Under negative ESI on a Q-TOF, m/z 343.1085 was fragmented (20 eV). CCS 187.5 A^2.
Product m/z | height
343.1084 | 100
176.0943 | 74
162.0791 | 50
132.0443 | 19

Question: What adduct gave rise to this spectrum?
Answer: [M-H]-
Question: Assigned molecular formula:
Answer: C16H17ClN6O
Question: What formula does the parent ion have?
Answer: C16H16ClN6O-
Question: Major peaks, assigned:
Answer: 176.0943 C8H10N5-; 162.0791 C7H8N5-; 132.0443 C8H6NO-
Question: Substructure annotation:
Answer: amide; benzene ring; imidazole; pyrimidine; aryl chloride
Question: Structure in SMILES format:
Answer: Cc1ccc(NC(=O)Cn2cnc3c(N(C)C)ncnc32)cc1Cl
